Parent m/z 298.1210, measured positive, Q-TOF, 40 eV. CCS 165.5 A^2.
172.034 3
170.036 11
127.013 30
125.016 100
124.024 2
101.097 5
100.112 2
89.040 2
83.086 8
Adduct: [M+H]+
Neutral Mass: 297.1132
Candidate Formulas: C15H20ClNO3 (+1.9 ppm), C11H13F2N7O (-4.2 ppm), C10H21Cl2N5O (+4.7 ppm), C12H24ClNO3S (-9.5 ppm); 31 CHNOPSFCl formulas within 10 ppm
Formula: C15H20ClNO3
Fragments: 170.036 C8H9ClNO+; 125.016 C7H6Cl+; 101.097 C6H13O+; 83.086 C6H11+
Smiles: C(C)(C)(C(=O)O)C(C)(C)NC(=O)Cc1cccc(Cl)c1
